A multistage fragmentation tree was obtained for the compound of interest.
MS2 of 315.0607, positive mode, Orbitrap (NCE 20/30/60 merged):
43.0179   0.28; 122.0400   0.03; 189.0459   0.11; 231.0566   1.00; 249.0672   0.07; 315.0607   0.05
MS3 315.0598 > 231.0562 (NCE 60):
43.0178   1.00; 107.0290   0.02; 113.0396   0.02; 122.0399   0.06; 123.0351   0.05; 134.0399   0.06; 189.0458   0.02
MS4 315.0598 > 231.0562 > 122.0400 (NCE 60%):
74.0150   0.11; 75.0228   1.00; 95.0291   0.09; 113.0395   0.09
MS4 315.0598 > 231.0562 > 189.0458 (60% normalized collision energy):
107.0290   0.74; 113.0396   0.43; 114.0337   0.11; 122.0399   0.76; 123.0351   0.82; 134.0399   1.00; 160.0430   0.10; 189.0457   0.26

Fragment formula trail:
C16H12FN2O2S+ -(C4H4S)-> C12H8FN2O2+ -(C2H2O)-> C10H6FN2O+
{"adduct": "[M+H]+", "formula": "C16H11FN2O2S", "smiles": "CC(=O)c1nn(-c2ccc(F)cc2)cc1C(=O)c1cccs1"}
